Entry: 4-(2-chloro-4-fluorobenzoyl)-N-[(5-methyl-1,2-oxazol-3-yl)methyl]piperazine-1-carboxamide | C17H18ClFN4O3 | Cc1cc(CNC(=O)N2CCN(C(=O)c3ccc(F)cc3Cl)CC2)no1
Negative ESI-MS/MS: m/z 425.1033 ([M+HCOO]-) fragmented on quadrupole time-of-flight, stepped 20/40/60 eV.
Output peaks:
         M/Z          int   assignment
     379.098           85 C17H17ClFN4O3-
     241.055           33 C11H11ClFN2O-
     128.992            3     C6H3ClF-
      82.030          100      C4H4NO-
Collision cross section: 200.0
